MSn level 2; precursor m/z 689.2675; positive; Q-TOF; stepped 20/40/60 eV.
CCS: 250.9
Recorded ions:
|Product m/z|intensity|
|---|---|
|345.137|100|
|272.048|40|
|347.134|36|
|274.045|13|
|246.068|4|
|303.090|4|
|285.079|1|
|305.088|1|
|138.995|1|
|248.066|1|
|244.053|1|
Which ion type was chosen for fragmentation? [2M+H]+. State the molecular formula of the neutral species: C19H21ClN2O2. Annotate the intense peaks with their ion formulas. 345.137 C19H22ClN2O2+, 303.090 C16H16ClN2O2+, 272.048 C15H11ClNO2+, 246.068 C14H13ClNO+. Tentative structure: C(C)(C)N(C)C(=O)c1cc(NC(=O)c2ccccc2Cl)ccc1C.
